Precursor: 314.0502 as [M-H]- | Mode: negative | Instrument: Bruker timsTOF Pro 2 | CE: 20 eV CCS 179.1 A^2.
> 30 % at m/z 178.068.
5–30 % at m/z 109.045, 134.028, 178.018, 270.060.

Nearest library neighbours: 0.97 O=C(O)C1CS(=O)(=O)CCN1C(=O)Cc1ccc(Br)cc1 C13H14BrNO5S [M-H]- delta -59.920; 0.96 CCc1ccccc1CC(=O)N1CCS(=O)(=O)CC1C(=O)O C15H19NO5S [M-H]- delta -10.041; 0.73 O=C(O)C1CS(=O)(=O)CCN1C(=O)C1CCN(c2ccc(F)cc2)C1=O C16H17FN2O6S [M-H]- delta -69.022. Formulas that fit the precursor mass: C9H19ClN3O3PS (+0.5 ppm), C13H14FNO5S (-0.6 ppm), C8H13Cl2F2N7 (-0.9 ppm), C13H9N5O5 (-9.2 ppm); 59 CHNOPSFCl formulas within 10 ppm. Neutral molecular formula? C13H14FNO5S. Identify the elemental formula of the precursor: C13H13FNO5S-. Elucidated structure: O=C(O)C1CS(=O)(=O)CCN1C(=O)Cc1ccc(F)cc1.
